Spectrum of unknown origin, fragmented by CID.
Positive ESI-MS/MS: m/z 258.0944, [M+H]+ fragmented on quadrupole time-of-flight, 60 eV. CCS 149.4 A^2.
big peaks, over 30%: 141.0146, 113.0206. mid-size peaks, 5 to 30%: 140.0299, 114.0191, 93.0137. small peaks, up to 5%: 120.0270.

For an [M+H]+ ion, the uncharged species has mass 258.0944 - 1.0073 = 257.0871 Da.
Mass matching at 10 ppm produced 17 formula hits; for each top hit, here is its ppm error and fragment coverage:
C7H19N3O3S2 +1.3 ppm, 91%
C12H13F2NO3 +3.0 ppm, 100%
C6H14F2N5O2P +7.0 ppm, 55%
C9H20ClNO3S +7.3 ppm, 91%
C7H16FN3O4S +10.0 ppm, 55%
No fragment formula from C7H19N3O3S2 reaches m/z 93.0137, yet C12H13F2NO3 explains it as C6H2F+.
Consensus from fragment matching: C12H13F2NO3 (+3.0 ppm error, RDBE 6).
Subformula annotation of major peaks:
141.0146 C7H3F2O+, loss of C5H11NO2
140.0299 C7H4F2N+, loss of C5H10O3
113.0206 C6H3F2+, loss of C6H11NO3
93.0137 C6H2F+, loss of C6H12FNO3
Rough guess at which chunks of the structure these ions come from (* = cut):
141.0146 *C(=O)c1c(F)cccc1F
113.0206 *c1c(F)cccc1F
In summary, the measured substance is COC(=O)CC(C)NC(=O)c1c(F)cccc1F, of composition C12H13F2NO3.
The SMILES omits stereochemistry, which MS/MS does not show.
